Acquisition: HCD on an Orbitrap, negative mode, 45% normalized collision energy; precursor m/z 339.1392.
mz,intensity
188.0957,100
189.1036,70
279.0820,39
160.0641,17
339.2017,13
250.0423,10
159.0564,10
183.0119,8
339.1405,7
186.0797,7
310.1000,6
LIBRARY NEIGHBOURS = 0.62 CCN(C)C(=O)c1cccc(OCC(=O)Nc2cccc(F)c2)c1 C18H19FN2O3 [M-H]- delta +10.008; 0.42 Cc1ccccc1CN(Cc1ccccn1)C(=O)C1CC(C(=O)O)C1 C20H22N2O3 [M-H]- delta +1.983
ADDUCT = [M-H]-
NEUTRAL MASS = 340.1457
FORMULA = C16H24N2O4S
PRECURSOR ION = C16H23N2O4S-
FRAGMENTS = 310.1000 C14H18N2O4S-; 279.0820 C13H15N2O3S-; 250.0423 C11H10N2O3S-; 189.1036 C11H13N2O-; 188.0957 C11H12N2O-; 183.0119 C8H7O3S-; 160.0641 C9H8N2O-; 159.0564 C9H7N2O-
SMILES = CCN1C(=O)CCc2cc(NS(=O)(=O)CCOC(C)C)ccc21
